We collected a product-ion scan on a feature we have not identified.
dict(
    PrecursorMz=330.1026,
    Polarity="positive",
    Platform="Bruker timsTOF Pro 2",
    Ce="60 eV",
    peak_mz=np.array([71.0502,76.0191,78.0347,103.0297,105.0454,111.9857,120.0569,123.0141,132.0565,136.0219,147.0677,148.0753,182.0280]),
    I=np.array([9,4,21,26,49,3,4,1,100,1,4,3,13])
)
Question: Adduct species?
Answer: [M+H]+
Question: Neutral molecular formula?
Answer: C15H15N5O2S
Question: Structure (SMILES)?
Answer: O=C(NCc1nc2ncccc2[nH]1)c1csc(C2CCCO2)n1
